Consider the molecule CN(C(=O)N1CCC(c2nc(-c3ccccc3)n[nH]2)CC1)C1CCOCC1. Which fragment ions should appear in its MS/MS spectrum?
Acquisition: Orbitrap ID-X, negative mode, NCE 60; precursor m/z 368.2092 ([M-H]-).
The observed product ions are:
#m/e,Height,label
41.9984,100.0,CNO-
227.1303,53.0,C13H15N4-
198.1038,27.3,C12H12N3-
170.0725,19.5,C10H8N3-
183.0803,12.2,C11H9N3-
368.2090,11.7,C20H26N5O2-
225.1147,10.0,C13H13N4-
210.1038,7.5,C13H12N3-
184.0880,2.3,C11H10N3-
